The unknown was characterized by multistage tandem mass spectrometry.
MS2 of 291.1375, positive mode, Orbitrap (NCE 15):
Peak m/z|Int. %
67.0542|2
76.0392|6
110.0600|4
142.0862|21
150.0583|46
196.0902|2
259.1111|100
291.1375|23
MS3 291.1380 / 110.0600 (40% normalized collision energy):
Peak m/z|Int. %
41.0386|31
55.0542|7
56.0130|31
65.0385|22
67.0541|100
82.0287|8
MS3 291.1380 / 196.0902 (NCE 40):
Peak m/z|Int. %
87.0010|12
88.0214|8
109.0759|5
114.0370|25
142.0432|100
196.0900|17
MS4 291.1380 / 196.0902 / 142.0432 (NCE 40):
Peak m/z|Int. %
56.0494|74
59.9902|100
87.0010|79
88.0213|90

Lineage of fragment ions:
C12H23N2O4S+, minus C6H15NO3S gives C6H8NO+
adduct: [M+H]+
formula: C12H22N2O4S
smiles: COC1(CNC(=O)N2CCS(=O)(=O)CC2C)CCC1
